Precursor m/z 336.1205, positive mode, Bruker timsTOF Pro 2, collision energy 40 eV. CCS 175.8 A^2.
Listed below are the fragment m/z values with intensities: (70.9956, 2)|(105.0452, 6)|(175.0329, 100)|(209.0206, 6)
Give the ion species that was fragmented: [M+H]+. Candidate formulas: C16H21N3OS2 (+1.8 ppm), C12H21ClF3NO4 (+6.3 ppm), C9H18FN9S2 (+6.5 ppm), C10H18ClN7O4 (+7.0 ppm), C11H19FN5O4P (-7.9 ppm); 66 CHNOPSFCl formulas within 10 ppm. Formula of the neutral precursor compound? C16H21N3OS2. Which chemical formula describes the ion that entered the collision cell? C16H22N3OS2+. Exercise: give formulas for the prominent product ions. 209.0206 C9H9N2S2+; 175.0329 C9H7N2S+. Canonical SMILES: C(CC(=O)NC(C)(C)C)SCc1csc(-c2ccccn2)n1.
